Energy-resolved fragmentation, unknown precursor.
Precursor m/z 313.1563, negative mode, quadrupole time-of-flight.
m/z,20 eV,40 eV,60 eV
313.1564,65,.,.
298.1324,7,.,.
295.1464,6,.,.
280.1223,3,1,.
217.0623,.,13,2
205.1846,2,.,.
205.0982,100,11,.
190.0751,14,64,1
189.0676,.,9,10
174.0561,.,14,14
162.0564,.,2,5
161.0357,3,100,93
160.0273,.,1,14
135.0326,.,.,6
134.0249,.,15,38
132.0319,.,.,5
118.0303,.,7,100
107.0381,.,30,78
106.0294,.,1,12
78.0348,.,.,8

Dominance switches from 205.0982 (C11H13N2O2-) to 118.0303 (C7H4NO-) across the collision energy range.
adduct: [M-H]-
formula: C18H22N2O3
smiles: COc1ccc(NC(=O)CC2C=CCC2)c(C(=O)NC2CC2)c1
